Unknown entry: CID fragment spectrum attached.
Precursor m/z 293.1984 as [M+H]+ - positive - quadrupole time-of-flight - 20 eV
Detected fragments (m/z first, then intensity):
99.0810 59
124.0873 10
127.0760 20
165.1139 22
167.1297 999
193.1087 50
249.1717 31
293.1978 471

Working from [M+H]+: M = 293.1984 - 1.0073 = 292.1911 Da.
Of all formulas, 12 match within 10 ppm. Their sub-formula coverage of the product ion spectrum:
C13H29N2O3P -1.6 ppm, 100%
C8H24N10S +1.8 ppm, 94%
C15H24N4O2 +4.1 ppm, 100%
C8H21FN10O +9.4 ppm, 98%
Candidate C15H24N4O2 preferred (+4.1 ppm, RDBE 6); candidates such as C13H29N2O3P achieve the same coverage only with more heteroatom kinds.
Fragment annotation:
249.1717 C13H21N4O+, loss of C2H4O
193.1087 C9H13N4O+, loss of C6H12O
167.1297 C8H15N4+, loss of C7H10O2
99.0810 C6H11O+, loss of C9H14N4O
The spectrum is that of 1-(5-methyl-1H-pyrazol-3-yl)-4-(2-methyloxane-3-carbonyl)piperazine, C15H24N4O2, SMILES Cc1cc(N2CCN(C(=O)C3CCCOC3C)CC2)n[nH]1.
